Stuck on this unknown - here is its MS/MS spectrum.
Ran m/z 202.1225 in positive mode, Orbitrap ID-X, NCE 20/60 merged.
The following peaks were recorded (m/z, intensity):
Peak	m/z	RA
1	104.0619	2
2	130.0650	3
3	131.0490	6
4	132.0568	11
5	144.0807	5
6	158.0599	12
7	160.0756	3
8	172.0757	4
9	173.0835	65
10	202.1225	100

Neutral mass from [M+H]+: 202.1225 - 1.0073 = 201.1152 Da.
There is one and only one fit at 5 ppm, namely C13H15NO (error -0.7 ppm, RDBE 7).
How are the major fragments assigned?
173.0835 C11H11NO+, loss of C2H5
172.0757 C11H10NO+, loss of C2H6
158.0599 C10H8NO+, loss of C3H8
144.0807 C10H10N+, loss of C3H6O
130.0650 C9H8N+, loss of C4H8O
What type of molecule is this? Quinolines and derivatives
Identity: Leptomerine, C13H15NO, structure CCCc1cc(=O)c2ccccc2n1C.
